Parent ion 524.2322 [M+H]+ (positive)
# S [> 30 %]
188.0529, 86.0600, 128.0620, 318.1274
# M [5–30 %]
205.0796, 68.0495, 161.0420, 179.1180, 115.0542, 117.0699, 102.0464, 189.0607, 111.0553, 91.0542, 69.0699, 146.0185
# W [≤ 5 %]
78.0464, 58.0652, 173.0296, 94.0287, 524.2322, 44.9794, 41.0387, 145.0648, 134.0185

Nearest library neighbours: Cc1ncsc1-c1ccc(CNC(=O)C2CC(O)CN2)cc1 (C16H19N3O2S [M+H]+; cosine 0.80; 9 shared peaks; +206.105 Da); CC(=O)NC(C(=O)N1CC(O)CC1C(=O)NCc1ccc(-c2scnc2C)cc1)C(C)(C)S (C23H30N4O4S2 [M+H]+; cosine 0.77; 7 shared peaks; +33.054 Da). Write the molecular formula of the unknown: C27H33N5O4S. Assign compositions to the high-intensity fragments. 318.1274 C16H20N3O2S+, 205.0796 C11H13N2S+, 188.0529 C11H10NS+, 86.0600 C4H8NO+, 68.0495 C4H6N+. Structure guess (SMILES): Cc1ncsc1-c1ccc(CNC(=O)C2CC(O)CN2C(=O)C(NC(=O)C2(C#N)CC2)C(C)(C)C)cc1. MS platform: Orbitrap ID-X, MSn scans merged into one pseudo-MS2. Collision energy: NCE 20/30/40/60 merged.
